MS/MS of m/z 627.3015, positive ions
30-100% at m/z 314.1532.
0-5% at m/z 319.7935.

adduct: [2M+H]+
formula: C14H23N3O3S
fragments: 314.1532 C14H24N3O3S+
rdbe: 5
instrument: Bruker timsTOF Pro 2
collision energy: 20 eV
ccs: 252.9
